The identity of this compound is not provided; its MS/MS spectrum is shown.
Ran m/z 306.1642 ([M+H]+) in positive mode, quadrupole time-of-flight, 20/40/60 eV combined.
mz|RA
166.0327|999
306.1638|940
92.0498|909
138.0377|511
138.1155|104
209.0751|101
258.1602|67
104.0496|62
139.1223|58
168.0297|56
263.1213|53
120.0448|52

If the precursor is [M+H]+, then M = 306.1642 - 1.0073 = 305.1569 Da.
23 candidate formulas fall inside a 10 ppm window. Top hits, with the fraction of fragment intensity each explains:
C13H24FN3O2S -1.3 ppm, 54%
C16H23N3OS +2.4 ppm, 96%
C9H20FN9S +7.5 ppm, 57%
Note: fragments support C16H23N3OS best. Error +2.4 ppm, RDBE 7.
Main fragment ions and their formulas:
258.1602 C15H20N3O+, loss of methanethiol (CH4S)
209.0751 C10H13N2OS+, loss of C6H11N
166.0327 C8H8NOS+, loss of C8H16N2
138.1155 C8H14N2+, loss of C8H10NOS
138.0377 C7H8NS+, loss of C9H16N2O
104.0496 C7H6N+, loss of C9H18N2OS
92.0498 C6H6N+, loss of C10H18N2OS
Fragment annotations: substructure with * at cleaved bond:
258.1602 *Cc1cccnc1C(=O)N1CCN2CCCCC2C1
166.0327 *C(=O)c1ncccc1CSC
138.1155 *N1CCN2CCCCC2C1
138.0377 *c1ncccc1CSC
Compound: n1cccc(CSC)c1C(=O)N1CCN2CCCCC2C1; Formula: C16H23N3OS
Without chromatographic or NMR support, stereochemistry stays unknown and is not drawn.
